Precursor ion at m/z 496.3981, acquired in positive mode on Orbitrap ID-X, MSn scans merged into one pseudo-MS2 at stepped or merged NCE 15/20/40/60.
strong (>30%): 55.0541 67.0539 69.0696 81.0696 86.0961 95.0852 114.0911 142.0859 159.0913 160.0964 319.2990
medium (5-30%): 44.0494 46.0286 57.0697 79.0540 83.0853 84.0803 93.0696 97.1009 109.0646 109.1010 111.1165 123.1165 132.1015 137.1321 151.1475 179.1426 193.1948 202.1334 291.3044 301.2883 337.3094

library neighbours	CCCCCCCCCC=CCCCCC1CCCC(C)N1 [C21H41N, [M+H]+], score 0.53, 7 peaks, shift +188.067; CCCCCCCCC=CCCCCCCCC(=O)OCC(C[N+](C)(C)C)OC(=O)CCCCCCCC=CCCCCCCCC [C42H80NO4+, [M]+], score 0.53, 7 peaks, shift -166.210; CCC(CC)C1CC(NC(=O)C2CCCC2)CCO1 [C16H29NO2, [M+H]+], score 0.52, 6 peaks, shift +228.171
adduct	[M+H]+
formula	C29H53NO5
fragments	319.2990 C22H39O+; 160.0964 C7H14NO3+; 69.0696 C5H9+
diagnostic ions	86.0961 = leucine/isoleucine immonium
rdbe	4
class	Amino acids, peptides, and analogues
name	orlistat
smiles	CCCCCCCCCCCC(CC1OC(=O)C1CCCCCC)OC(=O)C(CC(C)C)NC=O
